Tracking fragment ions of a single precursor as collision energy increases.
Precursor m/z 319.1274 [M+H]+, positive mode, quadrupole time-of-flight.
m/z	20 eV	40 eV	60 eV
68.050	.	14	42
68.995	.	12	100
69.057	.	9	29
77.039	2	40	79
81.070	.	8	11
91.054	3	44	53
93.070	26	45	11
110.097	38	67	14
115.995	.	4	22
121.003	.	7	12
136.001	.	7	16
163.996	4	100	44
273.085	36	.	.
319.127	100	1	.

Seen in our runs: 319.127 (C14H18F3N2O3+) tops the low-energy scan, 68.995 (CF3+) tops the high-energy scan.
FRAGMENTS: 273.085 C12H12F3N2O2+, 163.996 C5HF3NO2+, 136.001 C4HF3NO+, 121.003 C5HN2O2+, 115.995 C4F2NO+, 110.097 C7H12N+, 93.070 C7H9+, 91.054 C7H7+
FORMULA: C14H17F3N2O3
SMILES: CCOC1CC2(CCN(C(=O)c3conc3C(F)(F)F)C2)C1
